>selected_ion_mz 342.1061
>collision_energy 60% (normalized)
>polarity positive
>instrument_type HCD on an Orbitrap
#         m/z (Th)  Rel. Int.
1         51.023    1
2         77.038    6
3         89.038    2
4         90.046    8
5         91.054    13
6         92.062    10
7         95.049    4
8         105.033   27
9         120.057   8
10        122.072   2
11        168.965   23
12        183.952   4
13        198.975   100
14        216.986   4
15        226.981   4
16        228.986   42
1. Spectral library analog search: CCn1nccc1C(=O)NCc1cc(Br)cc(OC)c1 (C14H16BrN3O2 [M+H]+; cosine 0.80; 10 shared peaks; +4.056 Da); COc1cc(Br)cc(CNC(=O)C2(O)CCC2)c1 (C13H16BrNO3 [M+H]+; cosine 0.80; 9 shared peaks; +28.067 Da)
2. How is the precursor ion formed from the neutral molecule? [M+H]+
3. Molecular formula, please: C16H24BrNO2
4. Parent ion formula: C16H25BrNO2+
5. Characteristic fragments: 91.054 = benzyl/tropylium; 77.038 = phenyl
6. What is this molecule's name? N-(5-bromo-2,4-dimethoxybenzyl)cycloheptanamine
7. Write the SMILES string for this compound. COc1cc(OC)c(CNC2CCCCCC2)cc1Br
